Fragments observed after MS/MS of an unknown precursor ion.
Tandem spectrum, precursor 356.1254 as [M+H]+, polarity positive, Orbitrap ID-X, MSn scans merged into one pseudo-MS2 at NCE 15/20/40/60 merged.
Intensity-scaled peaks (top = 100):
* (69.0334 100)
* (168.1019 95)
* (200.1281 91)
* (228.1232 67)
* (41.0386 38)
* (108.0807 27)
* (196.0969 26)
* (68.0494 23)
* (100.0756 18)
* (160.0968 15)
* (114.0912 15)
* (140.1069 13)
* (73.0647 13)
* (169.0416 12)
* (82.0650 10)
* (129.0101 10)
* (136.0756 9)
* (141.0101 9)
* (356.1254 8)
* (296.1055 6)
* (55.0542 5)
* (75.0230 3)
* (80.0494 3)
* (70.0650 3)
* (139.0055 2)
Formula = C17H22ClNO5
Smiles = COC(=O)C1CC(OC)CN1C(=O)C(C)(C)Oc1ccc(Cl)cc1
